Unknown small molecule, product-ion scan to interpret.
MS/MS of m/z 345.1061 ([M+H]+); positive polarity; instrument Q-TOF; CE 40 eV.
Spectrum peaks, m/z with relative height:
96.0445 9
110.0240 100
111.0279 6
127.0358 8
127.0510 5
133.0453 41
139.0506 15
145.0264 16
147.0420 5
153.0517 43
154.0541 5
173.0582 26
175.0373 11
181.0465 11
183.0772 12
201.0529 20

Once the [M+H]+ adduct is accounted for, M = 345.1061 - 1.0073 = 344.0988 Da.
Within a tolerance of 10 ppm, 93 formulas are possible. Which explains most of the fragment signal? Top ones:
C15H15F3N2O4 +1.3 ppm, 100%
C10H13FN8O5 -1.4 ppm, 100%
C13H12N8O4 +2.0 ppm, 100%
C11H14F2N8OS +2.6 ppm, 100%
C11H17N6O5P -2.9 ppm, 100%
C15H15F3N2O4 and C13H12N8O4 tie on the fragments. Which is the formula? C15H15F3N2O4 (+1.3 ppm, RDBE 8).
Working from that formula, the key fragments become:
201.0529 C10H8F3O+, loss of C5H8N2O3
181.0465 C10H7F2O+, loss of C5H9FN2O3
175.0373 C8H6F3O+, loss of C7H10N2O3
173.0582 C9H8F3+, loss of C6H8N2O4
145.0264 C7H4F3+, loss of C8H12N2O4
139.0506 C6H7N2O2+, loss of C9H9F3O2
110.0240 C5H4NO2+, loss of C10H12F3NO2
Pretty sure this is Cc1cc(C(=O)NCC(O)COc2ccc(C(F)(F)F)cc2)no1 - formula checks out as C15H15F3N2O4.
A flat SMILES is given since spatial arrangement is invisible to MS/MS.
